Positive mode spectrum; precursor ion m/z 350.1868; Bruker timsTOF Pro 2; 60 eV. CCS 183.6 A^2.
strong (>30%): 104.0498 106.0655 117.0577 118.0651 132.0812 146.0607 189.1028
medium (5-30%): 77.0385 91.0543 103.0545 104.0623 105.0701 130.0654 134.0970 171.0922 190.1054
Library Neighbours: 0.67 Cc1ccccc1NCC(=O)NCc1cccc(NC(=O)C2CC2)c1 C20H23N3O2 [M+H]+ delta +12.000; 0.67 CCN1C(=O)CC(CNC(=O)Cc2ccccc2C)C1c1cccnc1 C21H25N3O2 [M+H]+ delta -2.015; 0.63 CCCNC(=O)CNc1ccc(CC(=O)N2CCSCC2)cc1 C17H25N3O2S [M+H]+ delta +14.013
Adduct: [M+H]+
Formula: C21H23N3O2
Fragments: 189.1028 C11H13N2O+; 132.0812 C9H10N+; 117.0577 C8H7N+
Smiles: C1(=O)c2cc(NCC(=O)N3CCCc4ccccc43)ccc2CCN1C
